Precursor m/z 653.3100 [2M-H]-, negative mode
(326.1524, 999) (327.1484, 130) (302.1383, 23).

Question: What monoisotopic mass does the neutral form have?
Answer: 327.1583
Question: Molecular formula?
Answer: C18H21N3O3
Question: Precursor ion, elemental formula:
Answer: C36H41N6O6-
Question: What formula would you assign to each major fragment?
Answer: 326.1524 C18H20N3O3-
Question: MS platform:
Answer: Bruker timsTOF Pro 2
Question: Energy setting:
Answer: 20 eV
Question: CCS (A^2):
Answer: 256.8
